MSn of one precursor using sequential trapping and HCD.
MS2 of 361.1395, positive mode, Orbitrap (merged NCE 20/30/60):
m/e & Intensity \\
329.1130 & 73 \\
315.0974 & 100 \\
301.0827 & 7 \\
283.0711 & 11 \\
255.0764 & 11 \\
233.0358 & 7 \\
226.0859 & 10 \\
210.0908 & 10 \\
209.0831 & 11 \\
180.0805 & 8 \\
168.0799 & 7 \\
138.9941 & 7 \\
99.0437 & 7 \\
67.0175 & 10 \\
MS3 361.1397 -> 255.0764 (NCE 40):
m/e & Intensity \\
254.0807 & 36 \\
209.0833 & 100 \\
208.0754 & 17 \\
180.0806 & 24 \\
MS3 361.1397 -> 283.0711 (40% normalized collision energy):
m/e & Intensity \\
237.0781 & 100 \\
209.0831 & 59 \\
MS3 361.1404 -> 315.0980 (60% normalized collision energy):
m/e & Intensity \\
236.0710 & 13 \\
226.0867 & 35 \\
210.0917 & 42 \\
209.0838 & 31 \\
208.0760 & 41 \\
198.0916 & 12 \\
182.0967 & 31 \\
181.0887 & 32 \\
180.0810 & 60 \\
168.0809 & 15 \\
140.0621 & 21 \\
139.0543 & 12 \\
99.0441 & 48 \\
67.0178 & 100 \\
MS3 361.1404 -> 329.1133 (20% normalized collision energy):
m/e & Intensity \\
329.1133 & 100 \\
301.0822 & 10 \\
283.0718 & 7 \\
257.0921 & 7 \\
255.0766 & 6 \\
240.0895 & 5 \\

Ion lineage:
C18H21N2O6+ -(C4H10O3)-> C14H11N2O3+
C18H21N2O6+ -(C3H10O2)-> C15H11N2O4+
C18H21N2O6+ -(C2H6O)-> C16H15N2O5+
C18H21N2O6+ -(CH4O)-> C17H17N2O5+
adduct: [M+H]+
formula: C18H20N2O6
class: Pyridines and derivatives / Hydropyridines
smiles: CCOC(=O)C1=C(C)NC(C)=C(C(=O)OC)C1c1cccc([N+](=O)[O-])c1
name: nitrendipine
